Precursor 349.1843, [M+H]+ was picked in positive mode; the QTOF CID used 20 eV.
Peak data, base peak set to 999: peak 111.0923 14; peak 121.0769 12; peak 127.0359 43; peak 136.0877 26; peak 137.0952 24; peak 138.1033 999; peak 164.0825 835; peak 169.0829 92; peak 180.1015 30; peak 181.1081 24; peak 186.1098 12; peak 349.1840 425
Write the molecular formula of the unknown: C18H22F2N4O. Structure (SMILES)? Cc1cc(CNC(=O)NC(c2ccc(F)cc2F)C(C)C)nc(C)n1.
